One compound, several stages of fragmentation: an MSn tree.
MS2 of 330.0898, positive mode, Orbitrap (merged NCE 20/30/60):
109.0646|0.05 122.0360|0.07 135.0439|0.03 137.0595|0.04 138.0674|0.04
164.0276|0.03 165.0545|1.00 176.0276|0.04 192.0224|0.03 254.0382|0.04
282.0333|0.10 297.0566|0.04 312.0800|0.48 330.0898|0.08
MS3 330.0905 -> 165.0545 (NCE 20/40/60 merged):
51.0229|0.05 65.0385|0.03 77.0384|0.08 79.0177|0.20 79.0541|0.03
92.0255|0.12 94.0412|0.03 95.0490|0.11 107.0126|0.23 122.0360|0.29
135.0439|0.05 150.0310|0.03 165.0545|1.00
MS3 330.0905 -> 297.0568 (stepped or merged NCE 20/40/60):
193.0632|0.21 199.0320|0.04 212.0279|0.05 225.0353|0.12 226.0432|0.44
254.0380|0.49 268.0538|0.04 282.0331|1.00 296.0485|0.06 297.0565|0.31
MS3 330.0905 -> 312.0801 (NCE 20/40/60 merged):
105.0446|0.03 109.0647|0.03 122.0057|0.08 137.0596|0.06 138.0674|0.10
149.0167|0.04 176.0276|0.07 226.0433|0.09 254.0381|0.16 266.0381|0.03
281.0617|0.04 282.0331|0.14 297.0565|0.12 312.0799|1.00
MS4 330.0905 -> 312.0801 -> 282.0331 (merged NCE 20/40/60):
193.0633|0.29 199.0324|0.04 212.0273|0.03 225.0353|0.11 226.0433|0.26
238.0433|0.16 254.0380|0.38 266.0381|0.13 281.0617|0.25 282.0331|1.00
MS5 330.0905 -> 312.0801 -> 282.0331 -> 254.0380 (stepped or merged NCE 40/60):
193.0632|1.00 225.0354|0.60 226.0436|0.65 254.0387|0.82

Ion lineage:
C16H16N3O3S+ -(C7H7N3S)-> C9H9O3+
C16H16N3O3S+ -(CH5O)-> C15H11N3O2S+
C16H16N3O3S+ -(H2O)-> C16H14N3O2S+ -(C2H6)-> C14H8N3O2S+ -(CO)-> C13H8N3OS+
Adduct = [M+H]+
Formula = C16H15N3O3S
Smiles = COc1ccc(C(=O)Nc2c(C)ccc3nsnc23)c(OC)c1
